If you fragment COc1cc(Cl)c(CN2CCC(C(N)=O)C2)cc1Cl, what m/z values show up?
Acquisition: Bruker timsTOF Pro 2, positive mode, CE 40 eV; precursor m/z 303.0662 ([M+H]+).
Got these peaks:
75.0238:2 111.0002:10[C6H4Cl+] 138.9954:7[C7H4ClO+] 188.9876:100[C8H7Cl2O+]
